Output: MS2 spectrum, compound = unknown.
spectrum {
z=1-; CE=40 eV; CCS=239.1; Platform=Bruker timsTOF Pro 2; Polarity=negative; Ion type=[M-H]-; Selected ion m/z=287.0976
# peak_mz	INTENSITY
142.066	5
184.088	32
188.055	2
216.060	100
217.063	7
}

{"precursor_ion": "C14H15N4OS-", "fragments": "216.060 C11H10N3S-, 184.088 C11H10N3-", "formula": "C14H16N4OS", "rdbe": "9", "groups": "amide, thioether, benzene ring", "smiles": "NC(=O)CCSc1n[nH]c(-c2ccc3c(c2)CCC3)n1"}
